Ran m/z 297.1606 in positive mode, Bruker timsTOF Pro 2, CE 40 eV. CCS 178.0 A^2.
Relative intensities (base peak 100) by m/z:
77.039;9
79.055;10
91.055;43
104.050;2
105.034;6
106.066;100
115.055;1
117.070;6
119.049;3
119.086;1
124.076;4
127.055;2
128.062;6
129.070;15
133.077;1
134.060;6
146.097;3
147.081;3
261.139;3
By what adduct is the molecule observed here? [M+H]+
Molecular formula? C18H20N2O2
Please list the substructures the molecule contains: amide, benzene ring, pyridine
Tentative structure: Cc1cnc(C(=O)NC2CCOC2c2ccccc2)cc1C
Putative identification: rac-4,5-dimethyl-N-[(2R,3S)-2-phenyloxolan-3-yl]pyridine-2-carboxamide
